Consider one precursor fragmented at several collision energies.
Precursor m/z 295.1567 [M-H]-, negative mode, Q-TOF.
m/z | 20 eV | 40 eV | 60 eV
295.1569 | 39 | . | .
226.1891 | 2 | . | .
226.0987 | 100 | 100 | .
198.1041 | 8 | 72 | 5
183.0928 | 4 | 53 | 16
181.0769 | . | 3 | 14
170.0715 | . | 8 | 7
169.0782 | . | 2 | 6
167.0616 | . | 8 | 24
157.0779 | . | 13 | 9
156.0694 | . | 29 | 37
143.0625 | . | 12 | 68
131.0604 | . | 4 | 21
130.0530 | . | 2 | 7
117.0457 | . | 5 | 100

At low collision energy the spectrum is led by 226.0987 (C13H12N3O-); at high energy, 117.0457 (C7H5N2-) takes over.
Q: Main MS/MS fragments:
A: 226.0987 C13H12N3O-; 198.1041 C12H12N3-; 183.0928 C12H11N2-; 181.0769 C12H9N2-; 167.0616 C11H7N2-; 157.0779 C10H9N2-; 156.0694 C10H8N2-; 143.0625 C9H7N2-
Q: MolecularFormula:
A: C17H20N4O
Q: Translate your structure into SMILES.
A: C1CCC(c2nc3ccccc3[nH]2)N(C(=O)C(C)(C)C#N)C1
Q: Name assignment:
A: 3-[2-(1H-1,3-benzodiazol-2-yl)piperidin-1-yl]-2,2-dimethyl-3-oxopropanenitrile
